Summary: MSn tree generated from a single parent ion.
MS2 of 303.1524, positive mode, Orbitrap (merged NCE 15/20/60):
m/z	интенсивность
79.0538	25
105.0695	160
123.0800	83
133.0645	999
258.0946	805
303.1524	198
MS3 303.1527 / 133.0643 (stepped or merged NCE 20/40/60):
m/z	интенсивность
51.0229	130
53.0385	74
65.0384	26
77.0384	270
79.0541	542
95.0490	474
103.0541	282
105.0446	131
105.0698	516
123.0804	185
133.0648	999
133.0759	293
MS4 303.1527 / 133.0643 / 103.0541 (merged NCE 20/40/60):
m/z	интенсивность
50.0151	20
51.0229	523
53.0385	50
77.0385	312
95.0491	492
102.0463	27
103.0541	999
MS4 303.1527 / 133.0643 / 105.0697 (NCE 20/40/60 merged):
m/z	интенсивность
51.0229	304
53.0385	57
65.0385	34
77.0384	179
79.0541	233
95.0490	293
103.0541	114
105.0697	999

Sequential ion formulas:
C17H23N2OS+, minus C8H14N2S gives C9H9O+, minus CH2O gives C8H7+
C17H23N2OS+, minus C8H14N2S gives C9H9O+, minus CO gives C8H9+
Adduct: [M+H]+
Formula: C17H22N2OS
Smiles: Cc1ccc(C(=O)NCC(c2ccsc2)N(C)C)cc1C
